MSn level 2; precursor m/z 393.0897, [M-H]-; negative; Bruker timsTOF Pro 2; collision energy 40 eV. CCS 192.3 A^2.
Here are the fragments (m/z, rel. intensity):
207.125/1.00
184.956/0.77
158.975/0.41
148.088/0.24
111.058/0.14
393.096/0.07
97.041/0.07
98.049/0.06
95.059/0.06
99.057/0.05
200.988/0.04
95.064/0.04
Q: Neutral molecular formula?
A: C18H20Cl2N4O2
Q: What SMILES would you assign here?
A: CC(=O)NC1CN(C(=O)Cc2cc(Cl)ccc2Cl)CC1c1ccnn1C
Q: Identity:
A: N-[(3S,4R)-1-[2-(2,5-dichlorophenyl)acetyl]-4-(1-methyl-1H-pyrazol-5-yl)pyrrolidin-3-yl]acetamide
